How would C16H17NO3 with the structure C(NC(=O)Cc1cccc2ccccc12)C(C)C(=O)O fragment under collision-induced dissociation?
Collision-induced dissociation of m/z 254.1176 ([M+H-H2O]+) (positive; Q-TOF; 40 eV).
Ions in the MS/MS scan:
mass=69.034, height=21 <C4H5O+> / mass=86.060, height=205 <C4H8NO+> / mass=115.055, height=29 / mass=141.070, height=999 <C11H9+> / mass=153.070, height=75 <C12H9+>
